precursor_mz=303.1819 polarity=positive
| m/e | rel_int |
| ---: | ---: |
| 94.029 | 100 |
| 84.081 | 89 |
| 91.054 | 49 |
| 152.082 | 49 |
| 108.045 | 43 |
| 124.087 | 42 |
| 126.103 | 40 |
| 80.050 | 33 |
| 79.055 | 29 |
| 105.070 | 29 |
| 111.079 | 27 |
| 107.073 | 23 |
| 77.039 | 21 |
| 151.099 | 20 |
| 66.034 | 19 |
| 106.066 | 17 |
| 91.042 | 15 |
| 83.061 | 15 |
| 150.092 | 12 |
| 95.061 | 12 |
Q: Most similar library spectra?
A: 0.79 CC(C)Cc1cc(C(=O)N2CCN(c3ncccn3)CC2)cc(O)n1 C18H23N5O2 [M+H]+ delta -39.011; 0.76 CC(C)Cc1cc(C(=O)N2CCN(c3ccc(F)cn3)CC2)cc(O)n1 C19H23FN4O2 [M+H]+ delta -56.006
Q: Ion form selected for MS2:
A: [M+H]+
Q: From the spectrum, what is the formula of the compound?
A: C16H22N4O2
Q: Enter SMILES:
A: c1c(C(=O)Nc2c(C)c(C)nn2C)cc(O)nc1CC(C)C
Q: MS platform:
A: Bruker timsTOF Pro 2
Q: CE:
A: 60 eV
Q: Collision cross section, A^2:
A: 185.9
